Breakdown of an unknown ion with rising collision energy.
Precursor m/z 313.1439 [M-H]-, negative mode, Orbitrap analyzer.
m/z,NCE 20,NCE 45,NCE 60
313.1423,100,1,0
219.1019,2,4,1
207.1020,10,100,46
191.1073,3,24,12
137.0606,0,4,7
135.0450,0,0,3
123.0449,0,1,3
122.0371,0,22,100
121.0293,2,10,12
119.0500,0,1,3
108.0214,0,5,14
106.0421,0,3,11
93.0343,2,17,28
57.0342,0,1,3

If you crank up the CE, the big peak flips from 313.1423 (C19H21O4-) to 122.0371 (C7H6O2-).
{"formula": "C19H22O4", "class": "Phenylpropanoids and polyketides > Diarylheptanoids > Linear diarylheptanoids", "smiles": "c1cc(CCC(=O)CCCCc2ccc(O)cc2)cc(O)c1O", "name": "1-(3,4-dihydroxyphenyl)-7-(4-hydroxyphenyl)heptan-3-one"}
